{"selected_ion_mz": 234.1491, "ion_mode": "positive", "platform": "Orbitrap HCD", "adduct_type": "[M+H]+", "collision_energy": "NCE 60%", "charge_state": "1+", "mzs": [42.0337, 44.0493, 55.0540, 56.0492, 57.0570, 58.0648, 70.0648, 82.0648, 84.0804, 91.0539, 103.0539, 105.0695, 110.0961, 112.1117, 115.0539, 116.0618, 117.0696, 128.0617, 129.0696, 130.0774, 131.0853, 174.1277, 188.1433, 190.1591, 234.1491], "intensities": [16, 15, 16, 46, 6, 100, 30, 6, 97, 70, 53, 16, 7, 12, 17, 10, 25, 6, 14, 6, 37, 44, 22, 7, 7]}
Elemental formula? C14H19NO2. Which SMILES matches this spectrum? CCN1CCC(C(=O)O)(c2ccccc2)CC1.
